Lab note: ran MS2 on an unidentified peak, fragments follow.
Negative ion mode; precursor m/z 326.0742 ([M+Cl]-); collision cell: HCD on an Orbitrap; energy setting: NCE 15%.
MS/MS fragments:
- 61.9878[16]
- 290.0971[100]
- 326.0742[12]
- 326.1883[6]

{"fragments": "290.0971 C14H16N3O2S-", "neutral_losses": "ClH (hydrogen chloride) to 290.0971", "formula": "C14H17N3O2S", "groups": "sulfone, benzene ring, pyrimidine", "smiles": "Cc1ccc2ncnc(NCC3(S(C)(=O)=O)CC3)c2c1"}
